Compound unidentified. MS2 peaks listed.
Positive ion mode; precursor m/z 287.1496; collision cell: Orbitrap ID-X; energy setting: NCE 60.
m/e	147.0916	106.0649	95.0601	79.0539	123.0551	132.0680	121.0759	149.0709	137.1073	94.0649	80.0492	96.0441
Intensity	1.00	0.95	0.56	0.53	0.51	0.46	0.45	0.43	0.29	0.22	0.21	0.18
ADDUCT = [M+H]+
FORMULA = C15H18N4O2
SMILES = Cn1cc(C(=O)Nc2ccncc2)c(C2CCOCC2)n1
